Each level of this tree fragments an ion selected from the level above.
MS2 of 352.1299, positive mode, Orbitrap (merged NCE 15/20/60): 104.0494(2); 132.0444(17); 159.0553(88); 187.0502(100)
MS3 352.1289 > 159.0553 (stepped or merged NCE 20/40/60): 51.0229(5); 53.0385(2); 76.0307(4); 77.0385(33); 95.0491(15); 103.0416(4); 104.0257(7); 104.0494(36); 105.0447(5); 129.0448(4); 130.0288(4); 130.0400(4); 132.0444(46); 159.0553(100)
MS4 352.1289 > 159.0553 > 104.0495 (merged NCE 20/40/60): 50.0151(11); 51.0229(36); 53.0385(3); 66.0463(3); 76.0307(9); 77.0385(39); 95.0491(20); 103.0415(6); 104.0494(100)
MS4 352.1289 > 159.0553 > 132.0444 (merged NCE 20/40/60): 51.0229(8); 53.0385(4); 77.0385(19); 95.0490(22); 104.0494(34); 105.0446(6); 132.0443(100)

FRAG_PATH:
C19H18N3O4+ -(C10H11NO3)-> C9H7N2O+ -(C2HNO)-> C7H6N+
C19H18N3O4+ -(C10H11NO3)-> C9H7N2O+ -(CHN)-> C8H6NO+
ADDUCT: [M+H]+
FORMULA: C19H17N3O4
SMILES: c1(=O)c2ccccc2cnn1CC(=O)NC(Cc1ccccc1)C(=O)O
